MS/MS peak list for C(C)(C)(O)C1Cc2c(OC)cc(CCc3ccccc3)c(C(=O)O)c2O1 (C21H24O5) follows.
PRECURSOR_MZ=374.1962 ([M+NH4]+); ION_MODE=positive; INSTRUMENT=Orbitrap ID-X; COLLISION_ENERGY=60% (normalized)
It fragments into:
S (30-100%): 91.0540 105.0697. M (5-30%): 201.0547 267.1015 173.0600 189.0547 237.0907 103.0540 161.0596.
